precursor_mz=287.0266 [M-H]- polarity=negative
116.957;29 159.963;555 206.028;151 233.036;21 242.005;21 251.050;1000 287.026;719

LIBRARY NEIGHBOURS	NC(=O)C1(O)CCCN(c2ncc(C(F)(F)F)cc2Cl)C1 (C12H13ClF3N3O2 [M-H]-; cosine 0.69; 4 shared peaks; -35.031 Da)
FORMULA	C11H13ClN2O3S
PRECURSOR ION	C11H12ClN2O3S-
NEUTRAL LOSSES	ClH (hydrogen chloride) to 251.050
SMILES	C1CC(O)(C(N)=O)CCN1C(=O)c1ccc(Cl)s1
INSTRUMENT	Bruker timsTOF Pro 2
COLLISION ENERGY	20 eV
CCS	164.3
